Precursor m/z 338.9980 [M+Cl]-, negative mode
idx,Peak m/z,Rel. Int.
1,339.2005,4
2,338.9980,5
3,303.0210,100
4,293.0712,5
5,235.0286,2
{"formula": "C11H13ClN2O4S", "fragments": "303.0210 C11H12ClN2O4S-", "rdbe": "6", "smiles": "COc1ncc(C(=O)NC2CCS(=O)(=O)C2)cc1Cl", "instrument": "Orbitrap ID-X", "collision_energy": "NCE 15%"}
